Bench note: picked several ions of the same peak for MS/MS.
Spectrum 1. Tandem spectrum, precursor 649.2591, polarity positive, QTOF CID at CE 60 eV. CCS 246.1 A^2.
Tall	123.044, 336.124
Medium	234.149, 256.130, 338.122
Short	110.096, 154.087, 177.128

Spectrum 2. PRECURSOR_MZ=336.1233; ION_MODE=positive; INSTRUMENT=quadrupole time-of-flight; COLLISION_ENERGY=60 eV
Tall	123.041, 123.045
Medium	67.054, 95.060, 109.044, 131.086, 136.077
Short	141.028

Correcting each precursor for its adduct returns 313.1349 from 649.2591 as [2M+Na]+; 313.1341 from 336.1233 as [M+Na]+.
Empirical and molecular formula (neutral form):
C15H23NO4S
Determine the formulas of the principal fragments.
from the [M+Na]+ precursor, 136.077 C8H10NO+; 123.045 C7H7O2+; 67.054 C5H7+
Structure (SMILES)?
Cc1cc(C)c(C(=O)N(C)C2CCCCC2S(C)(=O)=O)o1
